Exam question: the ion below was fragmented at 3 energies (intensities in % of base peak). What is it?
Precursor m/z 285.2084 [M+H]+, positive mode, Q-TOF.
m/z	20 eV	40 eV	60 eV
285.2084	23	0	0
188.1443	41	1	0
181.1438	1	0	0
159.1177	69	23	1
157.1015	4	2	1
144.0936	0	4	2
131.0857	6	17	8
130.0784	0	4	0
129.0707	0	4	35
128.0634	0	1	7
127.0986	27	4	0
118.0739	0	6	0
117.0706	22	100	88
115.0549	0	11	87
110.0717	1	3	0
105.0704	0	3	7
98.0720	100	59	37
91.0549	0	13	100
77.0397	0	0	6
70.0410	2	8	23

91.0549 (C7H7+) becomes the base peak at high energy, while 98.0720 (C4H8N3+) holds that role at low energy.
Question: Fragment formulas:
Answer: 188.1443 C13H18N+, 159.1177 C12H15+, 131.0857 C10H11+, 129.0707 C10H9+, 127.0986 C5H11N4+, 117.0706 C9H9+, 115.0549 C9H7+, 98.0720 C4H8N3+
Question: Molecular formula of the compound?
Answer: C17H24N4
Question: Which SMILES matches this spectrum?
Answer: CCn1cnnc1CNC1CC(c2ccccc2)C1(C)C
